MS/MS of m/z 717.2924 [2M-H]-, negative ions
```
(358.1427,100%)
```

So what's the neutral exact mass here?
359.1495
Provide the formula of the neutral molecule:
C19H17N7O
Instrument:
Bruker timsTOF Pro 2
Collision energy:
20 eV
CCS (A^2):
277.8
